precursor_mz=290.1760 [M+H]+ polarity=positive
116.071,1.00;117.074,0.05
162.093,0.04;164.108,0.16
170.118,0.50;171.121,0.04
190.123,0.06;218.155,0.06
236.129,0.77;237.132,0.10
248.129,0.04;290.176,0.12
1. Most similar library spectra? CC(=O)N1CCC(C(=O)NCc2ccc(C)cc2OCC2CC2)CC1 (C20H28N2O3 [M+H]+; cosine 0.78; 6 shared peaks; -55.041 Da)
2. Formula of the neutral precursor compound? C17H23NO3
3. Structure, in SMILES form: Cc1ccc2c(c1)CN(C(=O)C(C)OCC1CC1)CCO2
4. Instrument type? Bruker timsTOF Pro 2
5. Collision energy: 20 eV
6. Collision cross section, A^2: 166.9
